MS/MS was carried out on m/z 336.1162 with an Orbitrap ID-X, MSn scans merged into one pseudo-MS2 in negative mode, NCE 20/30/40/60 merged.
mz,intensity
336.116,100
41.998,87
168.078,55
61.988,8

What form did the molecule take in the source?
[M-H]-
Theoretical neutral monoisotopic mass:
337.1238
What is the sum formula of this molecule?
C16H17F2N3O3
Precursor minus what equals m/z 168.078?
C9H6F2O
Predicted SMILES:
O=C(CCc1cccc(F)c1F)N1CCCC(c2n[nH]c(=O)o2)C1
